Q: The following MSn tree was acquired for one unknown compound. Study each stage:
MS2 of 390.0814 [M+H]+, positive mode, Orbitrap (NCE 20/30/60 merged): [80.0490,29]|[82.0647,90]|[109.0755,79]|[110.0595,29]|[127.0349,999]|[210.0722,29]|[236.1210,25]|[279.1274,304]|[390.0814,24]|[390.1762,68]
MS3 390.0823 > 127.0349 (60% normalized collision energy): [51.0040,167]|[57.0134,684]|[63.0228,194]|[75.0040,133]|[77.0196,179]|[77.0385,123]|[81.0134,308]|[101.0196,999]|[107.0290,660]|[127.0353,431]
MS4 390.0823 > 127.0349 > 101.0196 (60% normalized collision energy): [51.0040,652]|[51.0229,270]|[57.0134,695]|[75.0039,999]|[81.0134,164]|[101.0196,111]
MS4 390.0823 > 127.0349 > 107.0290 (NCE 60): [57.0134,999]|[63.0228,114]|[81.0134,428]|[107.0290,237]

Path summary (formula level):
C19H15ClF2N3O2+ -(C12H10ClN3O2)-> C7H5F2+ -(C2H2)-> C5H3F2+
C19H15ClF2N3O2+ -(C12H10ClN3O2)-> C7H5F2+ -(FH)-> C7H4F+
formula: C19H14ClF2N3O2
smiles: Fc1cc(F)ccc1CN1CC(c2nc(-c3ccccc3Cl)no2)CC1=O
